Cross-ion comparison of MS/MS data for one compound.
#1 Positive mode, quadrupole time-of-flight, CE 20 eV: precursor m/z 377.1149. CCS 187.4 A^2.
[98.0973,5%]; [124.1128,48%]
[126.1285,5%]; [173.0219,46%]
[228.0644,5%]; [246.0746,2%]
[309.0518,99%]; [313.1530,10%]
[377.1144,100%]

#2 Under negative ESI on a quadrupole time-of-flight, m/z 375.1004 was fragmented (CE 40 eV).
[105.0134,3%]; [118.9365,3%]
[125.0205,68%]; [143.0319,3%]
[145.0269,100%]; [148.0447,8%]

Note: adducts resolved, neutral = 376.1076 from 377.1149 as [M+H]+, 376.1077 from 375.1004 as [M-H]-.
Write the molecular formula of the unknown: C16H19F3N2O3S
Label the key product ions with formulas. from the [M-H]- precursor, 148.0447 C5H10NO2S-, 145.0269 C7H4F3-, 125.0205 C7H3F2-, 105.0134 C2H5N2OS-
Annotated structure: C1(S(=O)(=O)NC2CCCC2)CN(C(=O)c2cccc(C(F)F)c2F)C1
